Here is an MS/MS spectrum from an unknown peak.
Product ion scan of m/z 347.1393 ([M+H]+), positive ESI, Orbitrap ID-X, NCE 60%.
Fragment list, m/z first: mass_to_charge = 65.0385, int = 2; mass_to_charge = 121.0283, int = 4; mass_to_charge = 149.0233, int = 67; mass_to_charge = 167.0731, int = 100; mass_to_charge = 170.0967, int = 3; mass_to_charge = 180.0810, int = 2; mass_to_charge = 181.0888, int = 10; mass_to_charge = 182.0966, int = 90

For [M+H]+ the neutral molecule weighs 347.1393 - 1.0073 = 346.1320.
5 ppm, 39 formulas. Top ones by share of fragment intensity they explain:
C12H20FN6O3P +0.5 ppm, 100%
C21H18N2O3 +0.8 ppm, 100%
C19H20F2N2S +1.4 ppm, 98%
C11H16F2N8O3 +2.0 ppm, 100%
C18H19FN2O4 -2.5 ppm, 100%
Equal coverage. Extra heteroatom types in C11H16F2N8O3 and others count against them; C21H18N2O3 stands (+0.8 ppm, RDBE 14).
Taking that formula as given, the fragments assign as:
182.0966 C13H12N+, loss of C8H7NO3
181.0888 C13H11N+, loss of C8H8NO3
170.0967 C12H12N+, loss of C9H7NO3
167.0731 C12H9N+, loss of C9H10NO3
149.0233 C8H5O3+, loss of C13H14N2
121.0283 C7H5O2+, loss of C14H14N2O
Solution: N-{[2-(3-METHYLPHENYL)PYRIDIN-3-YL]METHYL}-2H-1,3-BENZODIOXOLE-5-CARBOXAMIDE (C21H18N2O3), SMILES Cc1cccc(-c2ncccc2CNC(=O)c2ccc3c(c2)OCO3)c1.
